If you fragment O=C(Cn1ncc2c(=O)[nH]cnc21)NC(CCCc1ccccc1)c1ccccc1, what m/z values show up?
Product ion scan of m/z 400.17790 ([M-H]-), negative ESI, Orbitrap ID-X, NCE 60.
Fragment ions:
41.99807:7[CNO-] 64.00613:7 65.99797:11 79.02962:17 119.01203:6[C5HN3O-] 120.01978:35[C5H2N3O-] 121.00379:8 122.03545:7 132.01976:17[C6H2N3O-] 134.02281:10[C5H2N4O-] 135.03059:37[C5H3N4O-] 147.03056:100[C6H3N4O-] 148.01450:9 149.04622:16[C6H5N4O-] 174.01765:57[C7H2N4O2-] 175.02548:5[C7H3N4O2-]
